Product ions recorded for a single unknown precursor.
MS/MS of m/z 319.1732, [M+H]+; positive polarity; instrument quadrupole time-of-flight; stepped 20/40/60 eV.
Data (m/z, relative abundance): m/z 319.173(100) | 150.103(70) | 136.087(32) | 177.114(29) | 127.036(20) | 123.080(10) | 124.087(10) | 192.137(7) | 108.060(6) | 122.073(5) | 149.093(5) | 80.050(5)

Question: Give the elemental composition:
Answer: C17H20F2N4
Question: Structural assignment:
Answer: Fc1cccc(F)c1CN1CCN(c2cc(C3CC3)n[nH]2)CC1
